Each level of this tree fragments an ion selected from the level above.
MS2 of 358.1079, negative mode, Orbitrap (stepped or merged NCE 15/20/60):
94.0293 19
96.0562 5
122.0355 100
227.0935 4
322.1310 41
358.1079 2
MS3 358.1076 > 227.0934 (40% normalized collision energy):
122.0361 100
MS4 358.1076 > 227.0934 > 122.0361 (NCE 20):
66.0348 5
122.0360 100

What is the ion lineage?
C17H17ClN5O2- -(C5H6ClNO)-> C12H11N4O- -(C7H7N)-> C5H4N3O-
Which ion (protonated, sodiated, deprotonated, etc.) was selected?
[M+Cl]-
Top-ranked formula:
C17H17N5O2
Predicted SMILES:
Cc1cn[nH]c1NC(=O)Nc1ccc(Cn2ccccc2=O)cc1
